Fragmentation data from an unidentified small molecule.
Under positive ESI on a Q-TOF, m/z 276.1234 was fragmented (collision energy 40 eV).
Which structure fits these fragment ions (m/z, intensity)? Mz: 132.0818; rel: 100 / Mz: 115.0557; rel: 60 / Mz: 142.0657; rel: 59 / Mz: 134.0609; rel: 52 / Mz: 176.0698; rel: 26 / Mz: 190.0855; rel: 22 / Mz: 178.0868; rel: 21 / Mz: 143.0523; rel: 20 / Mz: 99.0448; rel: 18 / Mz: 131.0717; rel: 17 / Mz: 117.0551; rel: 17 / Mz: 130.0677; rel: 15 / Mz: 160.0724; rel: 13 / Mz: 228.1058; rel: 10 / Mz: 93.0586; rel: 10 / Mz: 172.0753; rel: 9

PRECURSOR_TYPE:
[M+H]+
Report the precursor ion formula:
C15H18NO4+
Molecular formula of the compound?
C15H17NO4
Ring/double-bond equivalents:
8
Which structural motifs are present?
carboxylic acid; amide; benzene ring
Which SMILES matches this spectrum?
O=C(Nc1ccc(C2CC2C(=O)O)cc1)C1CCOC1
Title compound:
rac-(1R,2R)-2-[4-(oxolane-3-amido)phenyl]cyclopropane-1-carboxylic acid
